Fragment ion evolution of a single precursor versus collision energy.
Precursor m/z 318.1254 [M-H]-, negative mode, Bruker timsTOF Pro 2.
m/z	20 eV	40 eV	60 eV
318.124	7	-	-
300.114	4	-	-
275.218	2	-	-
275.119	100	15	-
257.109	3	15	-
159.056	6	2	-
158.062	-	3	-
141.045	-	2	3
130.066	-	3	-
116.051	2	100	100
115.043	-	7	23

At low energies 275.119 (C18H15N2O-) dominates the spectrum; 116.051 (C8H6N-) does so at high energies.
Which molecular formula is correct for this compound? C19H17N3O2
Propose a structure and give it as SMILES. NC(=O)C1c2ccccc2CCN1C(=O)c1cc2ccccc2[nH]1
